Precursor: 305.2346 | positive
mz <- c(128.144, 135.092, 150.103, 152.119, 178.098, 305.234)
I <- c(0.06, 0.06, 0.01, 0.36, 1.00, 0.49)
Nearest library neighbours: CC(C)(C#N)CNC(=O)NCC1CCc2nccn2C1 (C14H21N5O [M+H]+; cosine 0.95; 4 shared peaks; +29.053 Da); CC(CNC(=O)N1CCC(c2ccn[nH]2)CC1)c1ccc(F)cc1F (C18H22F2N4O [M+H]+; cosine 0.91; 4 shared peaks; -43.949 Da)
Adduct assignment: [M+H]+
neutral_monoisotopic_mass: 304.2263
Formula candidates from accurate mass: C16H33ClN2O (-2.7 ppm), C17H28N4O (+3.3 ppm), C17H36S2 (+4.9 ppm), C16H32O5 (+7.7 ppm), C10H25FN10 (+8.4 ppm); 8 CHNOPSFCl formulas within 10 ppm
Based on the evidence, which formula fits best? C17H28N4O
What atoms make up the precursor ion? C17H29N4O+
Label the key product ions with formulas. 178.098 C9H12N3O+, 152.119 C8H14N3+, 135.092 C8H11N2+, 128.144 C8H18N+
2D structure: CC1CCCCC1CNC(=O)N1CCC(c2ccn[nH]2)CC1
MS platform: Bruker timsTOF Pro 2
Which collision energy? 20 eV
Collision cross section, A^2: 176.4
